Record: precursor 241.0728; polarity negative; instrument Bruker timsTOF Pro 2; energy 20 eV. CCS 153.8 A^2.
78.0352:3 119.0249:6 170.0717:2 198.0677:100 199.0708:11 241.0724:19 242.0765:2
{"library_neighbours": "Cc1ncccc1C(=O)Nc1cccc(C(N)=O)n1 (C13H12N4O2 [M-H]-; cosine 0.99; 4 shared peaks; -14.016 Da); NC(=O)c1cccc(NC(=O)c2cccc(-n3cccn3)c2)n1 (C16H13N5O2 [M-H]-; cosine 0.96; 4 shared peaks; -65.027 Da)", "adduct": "[M-H]-", "neutral_mass": "242.0804", "candidate_formulas": "C8H15FO7 (-0.4 ppm), C12H10N4O2 (-1.2 ppm), C7H10F4N4O (+4.1 ppm); 20 CHNOPSFCl formulas within 10 ppm", "formula": "C12H10N4O2", "smiles": "NC(=O)c1cccc(NC(=O)c2ccncc2)n1"}
